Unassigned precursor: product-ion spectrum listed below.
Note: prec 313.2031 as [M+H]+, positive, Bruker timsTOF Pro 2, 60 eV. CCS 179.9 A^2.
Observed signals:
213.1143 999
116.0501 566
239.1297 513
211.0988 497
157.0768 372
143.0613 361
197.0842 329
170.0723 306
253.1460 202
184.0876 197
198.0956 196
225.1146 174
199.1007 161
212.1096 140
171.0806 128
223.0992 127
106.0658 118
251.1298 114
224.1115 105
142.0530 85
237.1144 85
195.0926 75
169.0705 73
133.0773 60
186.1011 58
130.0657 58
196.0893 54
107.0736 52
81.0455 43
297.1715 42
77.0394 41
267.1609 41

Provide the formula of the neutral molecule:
C18H24N4O
Structural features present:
aniline nitrogen; benzene ring; pyrrolidine; pyrimidine
Any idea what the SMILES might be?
CCOCC1CCN(c2cc(N(C)c3ccccc3)ncn2)C1
